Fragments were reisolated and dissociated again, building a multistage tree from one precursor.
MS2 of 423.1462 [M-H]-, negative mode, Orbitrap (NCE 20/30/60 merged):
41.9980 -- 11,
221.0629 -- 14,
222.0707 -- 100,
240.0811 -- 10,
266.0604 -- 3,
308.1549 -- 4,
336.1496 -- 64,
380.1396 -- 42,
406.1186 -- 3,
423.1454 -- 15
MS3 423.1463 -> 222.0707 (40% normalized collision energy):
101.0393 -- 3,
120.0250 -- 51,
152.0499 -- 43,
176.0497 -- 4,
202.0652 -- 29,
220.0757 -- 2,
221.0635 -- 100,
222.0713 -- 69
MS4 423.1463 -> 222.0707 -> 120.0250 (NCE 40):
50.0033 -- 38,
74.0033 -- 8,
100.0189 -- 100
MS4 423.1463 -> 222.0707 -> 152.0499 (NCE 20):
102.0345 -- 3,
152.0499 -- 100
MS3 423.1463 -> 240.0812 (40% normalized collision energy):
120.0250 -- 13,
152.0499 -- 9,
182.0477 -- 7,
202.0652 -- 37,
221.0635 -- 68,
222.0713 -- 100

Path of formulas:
C22H20FN4O4- -(C7H11N3O4)-> C15H9FN-
Neutral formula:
C22H21FN4O4
Structure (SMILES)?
Fc1ccc(-c2cc(C(=O)NC(CCCNC(N)=O)C(=O)O)c3ccccc3n2)cc1
Compound:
EiM08-22274
